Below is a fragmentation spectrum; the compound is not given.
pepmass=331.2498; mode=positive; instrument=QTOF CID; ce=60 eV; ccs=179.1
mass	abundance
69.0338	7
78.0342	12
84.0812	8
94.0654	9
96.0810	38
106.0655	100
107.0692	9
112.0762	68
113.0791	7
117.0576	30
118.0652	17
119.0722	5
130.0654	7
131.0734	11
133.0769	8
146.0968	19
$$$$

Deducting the [M+H]+ adduct from the precursor gives 331.2498 - 1.0073 = 330.2425 Da.
The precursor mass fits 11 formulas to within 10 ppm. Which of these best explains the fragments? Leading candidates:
C19H30N4O +1.7 ppm, 94%
C16H31FN4O2 -1.8 ppm, 51%
C17H35N2O2P -3.3 ppm, 48%
C12H27FN10 +6.4 ppm, 59%
Result: C19H30N4O explains the most MS/MS signal at +1.7 ppm, RDBE 7.
Working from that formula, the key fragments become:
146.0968 C10H12N+, loss of C9H19N3O
118.0652 C8H8N+, loss of C11H23N3O
117.0576 C8H7N+, loss of C11H24N3O
112.0762 C6H10NO+, loss of C13H21N3
106.0655 C7H8N+, loss of C12H23N3O
96.0810 C6H10N+, loss of C13H21N3O
78.0342 C5H4N+, loss of C14H27N3O
Substructure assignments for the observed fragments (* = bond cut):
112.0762 *CCN1CCCC1=O
106.0655 *CCc1ccccn1
96.0810 *CN1CCC(*)CC1
78.0342 *c1ccccn1
The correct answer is 1-{2-[methyl({1-[2-(pyridin-2-yl)ethyl]piperidin-4-yl})amino]ethyl}pyrrolidin-2-one, C19H30N4O, SMILES CN(CCN1CCCC1=O)C1CCN(CCc2ccccn2)CC1.
